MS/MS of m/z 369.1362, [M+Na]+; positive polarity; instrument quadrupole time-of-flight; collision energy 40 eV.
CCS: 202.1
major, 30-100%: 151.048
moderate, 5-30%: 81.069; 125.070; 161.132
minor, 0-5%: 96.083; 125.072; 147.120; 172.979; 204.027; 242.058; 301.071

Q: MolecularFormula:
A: C17H22N4O2S
Q: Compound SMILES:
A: CC(=O)NCCNC(=O)Nc1nc(C)c(Cc2cccc(C)c2)s1
